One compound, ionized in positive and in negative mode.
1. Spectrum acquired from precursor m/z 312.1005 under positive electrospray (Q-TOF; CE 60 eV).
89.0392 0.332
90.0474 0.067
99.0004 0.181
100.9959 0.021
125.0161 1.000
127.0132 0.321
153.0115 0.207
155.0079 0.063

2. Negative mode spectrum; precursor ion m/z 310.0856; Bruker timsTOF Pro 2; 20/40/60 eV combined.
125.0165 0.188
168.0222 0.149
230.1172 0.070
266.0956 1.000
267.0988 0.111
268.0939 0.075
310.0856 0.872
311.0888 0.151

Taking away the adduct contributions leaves 311.0932 from 312.1005 as [M+H]+, 311.0929 from 310.0856 as [M-H]-.
FORMULA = C15H18ClNO4
FRAGMENTS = from the [M-H]- precursor, 266.0956 C14H17ClNO2-, 230.1172 C14H16NO2-, 168.0222 C8H7ClNO-, 125.0165 C7H6Cl-
SMILES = Cc1cc(C(=O)NC(C(=O)O)C2CCOCC2)ccc1Cl
